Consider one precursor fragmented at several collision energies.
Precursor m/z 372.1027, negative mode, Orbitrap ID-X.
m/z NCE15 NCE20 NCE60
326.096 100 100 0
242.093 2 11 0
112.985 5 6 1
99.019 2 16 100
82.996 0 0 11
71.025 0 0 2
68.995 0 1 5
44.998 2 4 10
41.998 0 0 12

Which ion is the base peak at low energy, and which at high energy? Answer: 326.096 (C17H16N3O2S-) and 99.019 (C3H3N2O2-), respectively.
{"adduct": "[M+HCOO]-", "formula": "C17H17N3O2S", "name": "N-[2-(1H-indol-3-yl)ethyl]-2-[(thiophen-2-yl)formamido]acetamide", "smiles": "O=C(CNC(=O)c1cccs1)NCCc1c[nH]c2ccccc12"}
